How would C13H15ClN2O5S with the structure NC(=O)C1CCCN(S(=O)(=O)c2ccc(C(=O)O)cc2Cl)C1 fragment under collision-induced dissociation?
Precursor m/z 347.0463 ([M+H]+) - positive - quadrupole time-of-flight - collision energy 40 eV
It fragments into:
154.9905(1000) 218.9501(522)(C7H4ClO4S+) 302.0256(253)(C12H13ClNO4S+) 182.9967(191) 99.0000(190) 218.9541(167)
Ion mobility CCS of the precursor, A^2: 171.9
